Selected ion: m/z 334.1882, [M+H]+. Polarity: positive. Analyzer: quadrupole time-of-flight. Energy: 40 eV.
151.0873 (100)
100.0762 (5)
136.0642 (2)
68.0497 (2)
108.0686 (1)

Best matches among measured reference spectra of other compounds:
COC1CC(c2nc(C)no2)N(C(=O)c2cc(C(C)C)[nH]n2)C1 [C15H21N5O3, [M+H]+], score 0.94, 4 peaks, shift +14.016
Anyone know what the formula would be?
C16H23N5O3
Annotate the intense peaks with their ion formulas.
151.0873 C8H11N2O+, 100.0762 C5H10NO+
Substructures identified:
amide, methoxy, pyrrolidine, pyrazole
Molecular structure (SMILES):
COC1CC(c2nc(C)no2)N(C(=O)c2cc(C(C)(C)C)n[nH]2)C1
